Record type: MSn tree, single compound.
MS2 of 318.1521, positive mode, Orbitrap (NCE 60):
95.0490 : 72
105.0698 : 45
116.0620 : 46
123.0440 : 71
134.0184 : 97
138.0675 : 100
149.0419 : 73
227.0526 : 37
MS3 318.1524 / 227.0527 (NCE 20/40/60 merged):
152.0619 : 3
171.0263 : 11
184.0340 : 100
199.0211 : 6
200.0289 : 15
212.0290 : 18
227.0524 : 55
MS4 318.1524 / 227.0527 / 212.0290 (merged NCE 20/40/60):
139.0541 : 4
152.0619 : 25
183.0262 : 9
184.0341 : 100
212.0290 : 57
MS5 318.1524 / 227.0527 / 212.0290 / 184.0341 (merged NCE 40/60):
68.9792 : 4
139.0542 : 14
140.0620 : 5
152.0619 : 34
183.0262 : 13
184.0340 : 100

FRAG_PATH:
C18H24NO2S+, minus C4H13NO gives C14H11OS+, minus CH3 gives C13H8OS+, minus CO gives C12H8S+
Adduct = [M+H]+
Formula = C18H23NO2S
Smiles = CNC(C)Cc1ccccc1Sc1ccc(OC)c(OC)c1
